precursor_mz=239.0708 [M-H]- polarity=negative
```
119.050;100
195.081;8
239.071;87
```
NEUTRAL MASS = 240.0786
CANDIDATE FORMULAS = C15H12O3 (-2.4 ppm), C6H14FN4O3P (-2.8 ppm), C10H12F4O2 (+3.1 ppm), C10H21ClS2 (+3.1 ppm), C7H14ClFN4O2 (-3.6 ppm); 10 CHNOPSFCl formulas within 5 ppm
FORMULA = C15H12O3
NP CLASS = Shikimates and Phenylpropanoids / Flavonoids / Flavanones
SMILES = O=C1CC(c2ccc(O)cc2)Oc2ccccc21
NAME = 2-(4-HYDROXY-PHENYL)-CHROMAN-4-ONE
REPORTED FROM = Dianthus caryophyllus
INSTRUMENT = Orbitrap ID-X
COLLISION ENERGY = NCE 20
